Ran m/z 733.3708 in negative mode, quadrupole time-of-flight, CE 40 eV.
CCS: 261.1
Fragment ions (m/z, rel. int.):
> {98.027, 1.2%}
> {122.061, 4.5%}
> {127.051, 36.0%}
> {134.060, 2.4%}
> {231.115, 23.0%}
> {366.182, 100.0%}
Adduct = [2M-H]-
Formula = C21H25N3O3
Groups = amide; lactam; benzene ring; pyridine
Smiles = Cc1cc(C)c(CNC(=O)C2CC(=O)N(CCc3ccccc3)C2)c(=O)[nH]1
Name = N-[(4,6-dimethyl-2-oxo-1,2-dihydropyridin-3-yl)methyl]-5-oxo-1-(2-phenylethyl)pyrrolidine-3-carboxamide
